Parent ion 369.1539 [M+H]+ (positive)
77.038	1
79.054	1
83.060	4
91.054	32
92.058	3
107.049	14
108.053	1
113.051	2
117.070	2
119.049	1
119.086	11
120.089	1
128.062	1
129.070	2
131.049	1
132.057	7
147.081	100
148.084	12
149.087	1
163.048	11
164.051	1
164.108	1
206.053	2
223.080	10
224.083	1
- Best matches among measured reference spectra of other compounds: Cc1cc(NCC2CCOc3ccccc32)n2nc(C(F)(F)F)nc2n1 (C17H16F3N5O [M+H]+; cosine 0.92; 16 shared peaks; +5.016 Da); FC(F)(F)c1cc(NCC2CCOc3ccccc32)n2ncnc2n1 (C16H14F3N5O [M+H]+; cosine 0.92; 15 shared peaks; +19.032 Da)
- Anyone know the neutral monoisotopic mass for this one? 368.1460
- Composition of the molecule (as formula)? C17H19F3N4O2
- Identify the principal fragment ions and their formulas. 223.080 C7H10F3N4O+; 163.048 C6H6F3N2+; 147.081 C10H11O+; 119.086 C9H11+; 107.049 C7H7O+; 91.054 C7H7+; 83.060 C4H7N2+
- Are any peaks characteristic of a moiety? 91.054 = benzyl/tropylium
- Exam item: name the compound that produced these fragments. 1-(2,3,4,5-tetrahydro-1-benzoxepin-5-yl)-3-[2,2,2-trifluoro-1-(1-methyl-1H-pyrazol-4-yl)ethyl]urea
- Structure, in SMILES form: Cn1cc(C(NC(=O)NC2CCCOc3ccccc32)C(F)(F)F)cn1
- Instrument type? Bruker timsTOF Pro 2
- Which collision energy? 20/40/60 eV combined
- Collision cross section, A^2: 179.6
